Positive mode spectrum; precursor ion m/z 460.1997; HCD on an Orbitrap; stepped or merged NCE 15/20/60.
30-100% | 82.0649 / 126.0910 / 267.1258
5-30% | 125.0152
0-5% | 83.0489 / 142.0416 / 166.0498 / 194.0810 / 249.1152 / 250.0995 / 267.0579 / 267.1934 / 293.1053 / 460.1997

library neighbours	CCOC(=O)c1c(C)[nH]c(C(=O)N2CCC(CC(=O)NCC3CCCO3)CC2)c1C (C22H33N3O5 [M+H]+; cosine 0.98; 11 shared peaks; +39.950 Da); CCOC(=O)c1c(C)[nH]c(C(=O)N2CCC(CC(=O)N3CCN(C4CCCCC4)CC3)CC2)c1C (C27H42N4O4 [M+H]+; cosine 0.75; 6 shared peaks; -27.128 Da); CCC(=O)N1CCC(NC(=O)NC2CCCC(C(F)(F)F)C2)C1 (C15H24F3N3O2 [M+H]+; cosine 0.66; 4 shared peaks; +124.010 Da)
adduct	[M+H]+
neutral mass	459.1925
candidate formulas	C24H30ClN3O4 (-0.1 ppm), C26H21N9 (+0.9 ppm), C18H35Cl2N3O6 (+4.6 ppm); 88 CHNOPSFCl formulas within 5 ppm
formula	C24H30ClN3O4
precursor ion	C24H31ClN3O4+
smiles	CCOC(=O)c1c(C)[nH]c(C(=O)N2CCC(CC(=O)NCc3ccccc3Cl)CC2)c1C
